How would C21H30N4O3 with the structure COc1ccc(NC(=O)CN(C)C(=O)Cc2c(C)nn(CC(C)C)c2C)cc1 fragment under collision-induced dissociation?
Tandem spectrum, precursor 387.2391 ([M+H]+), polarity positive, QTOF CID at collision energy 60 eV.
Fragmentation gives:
S 30-100% | 109.077 [C6H9N2+]
M 5-30% | 68.050 [C4H6N+], 137.072 [C7H9N2O+], 165.139 [C10H17N2+]
W 0-5% | 193.134 [C11H17N2O+]
